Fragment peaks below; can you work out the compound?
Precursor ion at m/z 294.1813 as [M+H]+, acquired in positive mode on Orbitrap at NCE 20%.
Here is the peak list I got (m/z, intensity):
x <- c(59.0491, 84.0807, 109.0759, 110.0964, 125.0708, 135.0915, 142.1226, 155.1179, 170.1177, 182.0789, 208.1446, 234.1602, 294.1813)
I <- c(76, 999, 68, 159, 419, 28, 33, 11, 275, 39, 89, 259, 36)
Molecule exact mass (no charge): 293.1739
What's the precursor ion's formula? C15H24N3O3+
Fragmentation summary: 234.1602 C13H20N3O+; 208.1446 C11H18N3O+; 170.1177 C9H16NO2+; 125.0708 C6H9N2O+; 110.0964 C7H12N+; 109.0759 C6H9N2+; 84.0807 C5H10N+; 59.0491 C3H7O+
Give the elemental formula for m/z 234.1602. C13H20N3O+
Which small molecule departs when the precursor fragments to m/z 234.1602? C2H4O2
Do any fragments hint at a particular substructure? 84.0807 = tetrahydropyridinium (piperidine type)
Empirical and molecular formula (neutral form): C15H23N3O3
How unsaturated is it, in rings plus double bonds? 6
Structural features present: amide; methoxy; piperidine
What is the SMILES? COC(C)C(=O)N1CCCCC1c1nnc(C2CCC2)o1
